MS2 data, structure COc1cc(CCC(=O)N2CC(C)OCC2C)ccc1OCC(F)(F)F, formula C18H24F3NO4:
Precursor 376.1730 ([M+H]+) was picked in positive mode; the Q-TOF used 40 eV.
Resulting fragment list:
>30% at m/z 219.064 [C10H10F3O2+].
5-30% at m/z 116.107 [C6H14NO+],233.079 [C11H12F3O2+].
<5% at m/z 98.097 [C6H12N+].
Collision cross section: 187.2
